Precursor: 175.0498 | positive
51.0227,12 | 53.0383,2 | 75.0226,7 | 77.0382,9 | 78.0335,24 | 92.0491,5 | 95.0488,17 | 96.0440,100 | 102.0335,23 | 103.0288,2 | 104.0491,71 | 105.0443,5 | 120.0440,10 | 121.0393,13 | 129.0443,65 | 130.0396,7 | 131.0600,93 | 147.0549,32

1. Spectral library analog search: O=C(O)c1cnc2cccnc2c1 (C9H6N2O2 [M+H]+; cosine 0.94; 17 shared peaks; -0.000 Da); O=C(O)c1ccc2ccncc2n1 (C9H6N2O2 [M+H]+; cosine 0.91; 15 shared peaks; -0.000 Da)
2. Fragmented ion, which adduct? [M+H]+
3. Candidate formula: C9H6N2O2
4. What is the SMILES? O=C(O)c1ccc2cnccc2n1
5. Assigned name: 1,6-Naphthyridine-2-carboxylic acid
6. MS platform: Orbitrap ID-X
7. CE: NCE 60%
